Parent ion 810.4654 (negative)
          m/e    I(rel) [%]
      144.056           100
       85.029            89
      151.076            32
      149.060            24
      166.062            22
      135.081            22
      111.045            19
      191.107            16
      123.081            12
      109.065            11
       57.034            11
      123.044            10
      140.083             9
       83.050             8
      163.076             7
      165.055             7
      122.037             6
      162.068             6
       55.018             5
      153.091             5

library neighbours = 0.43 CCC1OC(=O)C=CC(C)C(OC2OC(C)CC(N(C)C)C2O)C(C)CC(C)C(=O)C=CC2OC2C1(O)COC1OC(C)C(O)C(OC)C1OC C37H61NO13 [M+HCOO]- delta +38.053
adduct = [M-H]-
neutral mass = 811.4731
formula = C43H65N5O10
fragments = 123.044 C7H7O2-; 111.045 C6H7O2-; 109.065 C7H9O-; 85.029 C4H5O2-; 57.034 C3H5O-
class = Organic oxygen compounds > Organooxygen compounds > Carbohydrates and carbohydrate conjugates
smiles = CCC1OC(=O)C(C)C(=O)C(C)C(OC2OC(C)CC(N(C)C)C2O)C(C)(OC)CC(C)C(=O)C(C)C2N(CCCCn3cnc(-c4cccnc4)c3)C(=O)OC12C
name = Telithromycin
instrument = Orbitrap ID-X
collision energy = NCE 60
